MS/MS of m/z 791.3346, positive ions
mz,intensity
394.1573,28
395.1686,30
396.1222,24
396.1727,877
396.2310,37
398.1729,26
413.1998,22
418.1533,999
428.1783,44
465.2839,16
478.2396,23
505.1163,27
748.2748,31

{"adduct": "[2M+H]+", "formula": "C22H22FN3O3", "instrument": "Bruker timsTOF Pro 2", "collision_energy": "20 eV"}
